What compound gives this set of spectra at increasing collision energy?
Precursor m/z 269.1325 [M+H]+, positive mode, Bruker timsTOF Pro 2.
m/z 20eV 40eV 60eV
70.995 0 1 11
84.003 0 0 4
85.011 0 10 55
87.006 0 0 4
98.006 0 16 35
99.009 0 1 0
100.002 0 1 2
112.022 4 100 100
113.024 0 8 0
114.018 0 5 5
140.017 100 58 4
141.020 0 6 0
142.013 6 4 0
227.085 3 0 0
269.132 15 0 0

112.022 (C5H6NS+) becomes the base peak at high energy, while 140.017 (C6H6NOS+) holds that role at low energy.
Write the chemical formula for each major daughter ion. 140.017 C6H6NOS+; 112.022 C5H6NS+; 98.006 C4H4NS+
Suggest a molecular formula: C13H20N2O2S
Structure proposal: CC(C)OC1CC(NC(=O)CCc2cscn2)C1
